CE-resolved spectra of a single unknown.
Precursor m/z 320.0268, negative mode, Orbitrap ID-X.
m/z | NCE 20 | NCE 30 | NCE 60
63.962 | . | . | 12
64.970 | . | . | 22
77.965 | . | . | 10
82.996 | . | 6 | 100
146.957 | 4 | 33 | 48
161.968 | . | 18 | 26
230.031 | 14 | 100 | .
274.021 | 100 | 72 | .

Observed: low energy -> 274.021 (C10H12NO4S2-) base peak; high energy -> 82.996 (C4H3S-) base peak.
{"adduct": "[M+HCOO]-", "fragments": "274.021 C10H12NO4S2-; 230.031 C9H12NO2S2-; 161.968 C4H4NO2S2-; 146.957 C4H3O2S2-; 82.996 C4H3S-; 77.965 NO2S-; 64.970 HO2S-; 63.962 O2S-", "formula": "C10H13NO4S2", "smiles": "O=C(O)C1CCN(S(=O)(=O)c2cccs2)CC1"}
